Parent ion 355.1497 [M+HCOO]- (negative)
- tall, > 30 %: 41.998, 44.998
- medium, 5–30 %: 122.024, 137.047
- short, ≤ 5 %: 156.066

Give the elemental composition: C15H22N2O5
Formula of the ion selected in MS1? C16H23N2O7-
Proposed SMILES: COc1ccc(NC(=O)NCC2(O)CCOCC2)c(OC)c1
MS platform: Orbitrap ID-X
Collision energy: NCE 60
